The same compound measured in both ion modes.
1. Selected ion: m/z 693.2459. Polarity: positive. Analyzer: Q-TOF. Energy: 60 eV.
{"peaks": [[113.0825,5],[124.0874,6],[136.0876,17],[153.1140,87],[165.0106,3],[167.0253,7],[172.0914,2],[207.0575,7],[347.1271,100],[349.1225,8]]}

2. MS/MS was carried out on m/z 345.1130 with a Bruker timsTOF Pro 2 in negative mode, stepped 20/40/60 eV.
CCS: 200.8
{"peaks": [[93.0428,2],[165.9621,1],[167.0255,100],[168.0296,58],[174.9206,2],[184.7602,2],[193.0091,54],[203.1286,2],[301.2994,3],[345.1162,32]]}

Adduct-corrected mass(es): 346.1193 from 693.2459 as [2M+H]+; 346.1203 from 345.1130 as [M-H]-.
Proposed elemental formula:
C17H19ClN4O2
Annotate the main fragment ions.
from the [2M+H]+ precursor, 347.1271 C17H20ClN4O2+, 167.0253 C9H8ClO+, 153.1140 C7H13N4+, 136.0876 C7H10N3+, 124.0874 C6H10N3+
Candidate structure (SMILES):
Cc1nnc(CNC(=O)C2CCOc3ccc(Cl)cc32)n1C1CC1
